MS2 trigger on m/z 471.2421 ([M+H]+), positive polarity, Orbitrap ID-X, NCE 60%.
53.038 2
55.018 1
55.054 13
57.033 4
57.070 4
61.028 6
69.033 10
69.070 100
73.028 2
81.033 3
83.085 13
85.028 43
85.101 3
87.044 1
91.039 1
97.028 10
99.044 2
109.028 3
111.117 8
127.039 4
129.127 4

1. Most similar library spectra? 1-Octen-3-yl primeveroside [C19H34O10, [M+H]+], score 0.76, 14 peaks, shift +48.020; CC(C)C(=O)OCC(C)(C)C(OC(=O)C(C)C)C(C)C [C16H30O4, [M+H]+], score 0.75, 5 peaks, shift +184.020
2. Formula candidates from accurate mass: C18H28F6N8 (+1.5 ppm), C20H38O12 (-3.2 ppm), C17H33ClF2N8O3 (+3.4 ppm), C22H36Cl2N6O (+4.4 ppm); 84 CHNOPSFCl formulas within 5 ppm
3. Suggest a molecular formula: C20H38O12
4. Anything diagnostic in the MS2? 57.070 = butyl cation
5. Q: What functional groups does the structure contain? alcohol, glycoside
6. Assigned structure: CC(C)CCC(O)CCOC1OC(CO)C(O)C(O)C1OC1OC(CO)C(O)C(O)C1O
